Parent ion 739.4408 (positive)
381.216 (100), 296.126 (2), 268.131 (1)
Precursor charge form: [2M+Na]+. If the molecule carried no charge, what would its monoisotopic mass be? 358.2256. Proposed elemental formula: C21H30N2O3. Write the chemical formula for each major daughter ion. 381.216 C21H30N2NaO3+. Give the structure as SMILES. COC1(CC(=O)NC(Cc2ccccc2)C(=O)N2CCCCC2)CCC1. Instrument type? Bruker timsTOF Pro 2. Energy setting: 20/40/60 eV combined. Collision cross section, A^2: 270.5.
